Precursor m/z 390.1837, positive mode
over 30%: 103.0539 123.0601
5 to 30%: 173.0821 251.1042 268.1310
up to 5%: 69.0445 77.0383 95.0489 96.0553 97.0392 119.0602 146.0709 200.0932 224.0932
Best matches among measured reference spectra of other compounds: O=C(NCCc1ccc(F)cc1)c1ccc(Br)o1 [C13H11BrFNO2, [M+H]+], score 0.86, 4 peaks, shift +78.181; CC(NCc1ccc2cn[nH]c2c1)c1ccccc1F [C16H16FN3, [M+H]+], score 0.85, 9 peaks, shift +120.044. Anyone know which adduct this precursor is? [M+H]+. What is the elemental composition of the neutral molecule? C21H20FN7. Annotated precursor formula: C21H21FN7+. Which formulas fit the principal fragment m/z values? 268.1310 C13H14N7+; 251.1042 C13H11N6+; 173.0821 C9H9N4+; 123.0601 C8H8F+; 103.0539 C8H7+. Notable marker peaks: 77.0383 = phenyl. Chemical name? ilginatinib. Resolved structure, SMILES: CC(Nc1cc(-c2cnn(C)c2)cc(Nc2cnccn2)n1)c1ccc(F)cc1. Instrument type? Orbitrap ID-X. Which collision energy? 60% (normalized).
